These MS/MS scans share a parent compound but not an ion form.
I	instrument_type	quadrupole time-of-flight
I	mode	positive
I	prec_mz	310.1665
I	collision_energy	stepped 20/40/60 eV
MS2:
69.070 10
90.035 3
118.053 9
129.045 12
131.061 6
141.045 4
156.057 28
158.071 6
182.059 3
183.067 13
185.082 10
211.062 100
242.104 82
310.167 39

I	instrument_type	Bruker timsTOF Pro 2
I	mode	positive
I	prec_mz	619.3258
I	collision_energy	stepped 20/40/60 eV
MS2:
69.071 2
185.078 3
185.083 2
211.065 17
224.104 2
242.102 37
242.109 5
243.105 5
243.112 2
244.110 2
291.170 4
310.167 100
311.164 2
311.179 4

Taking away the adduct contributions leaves 309.1592 from 310.1665 as [M+H]+, 309.1593 from 619.3258 as [2M+H]+.
FORMULA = C17H19N5O
FRAGMENTS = from the [2M+H]+ precursor, 310.167 C17H20N5O+, 242.102 C12H12N5O+
SMILES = CC(C1CC1)N(C)C(=O)c1ccc(-n2ncc(C#N)c2N)cc1
